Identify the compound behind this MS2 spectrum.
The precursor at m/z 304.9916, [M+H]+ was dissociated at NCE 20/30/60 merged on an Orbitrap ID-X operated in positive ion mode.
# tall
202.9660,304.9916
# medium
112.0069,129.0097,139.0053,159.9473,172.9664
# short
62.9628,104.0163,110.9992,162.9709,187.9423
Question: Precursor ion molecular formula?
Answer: C11H11Cl2N2O2S+
Question: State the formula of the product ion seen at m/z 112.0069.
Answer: C6H5Cl+
Question: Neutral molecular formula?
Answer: C11H10Cl2N2O2S
Question: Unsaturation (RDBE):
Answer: 7
Question: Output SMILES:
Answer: COc1c(Cl)cc(C(=O)NC2=NCCS2)cc1Cl
